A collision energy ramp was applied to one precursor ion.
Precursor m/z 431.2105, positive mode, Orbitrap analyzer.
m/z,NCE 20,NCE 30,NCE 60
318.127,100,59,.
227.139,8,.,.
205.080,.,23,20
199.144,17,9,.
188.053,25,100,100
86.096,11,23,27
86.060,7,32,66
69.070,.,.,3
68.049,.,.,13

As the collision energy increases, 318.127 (C16H20N3O2S+) gives way to 188.053 (C11H10NS+) as the dominant ion.
Adduct	[M+H]+
Fragments	318.127 C16H20N3O2S+; 205.080 C11H13N2S+; 199.144 C10H19N2O2+; 188.053 C11H10NS+; 86.096 C5H12N+; 86.060 C4H8NO+; 68.049 C4H6N+
Formula	C22H30N4O3S
Smiles	Cc1ncsc1-c1ccc(CNC(=O)C2CC(O)CN2C(=O)C(N)C(C)(C)C)cc1
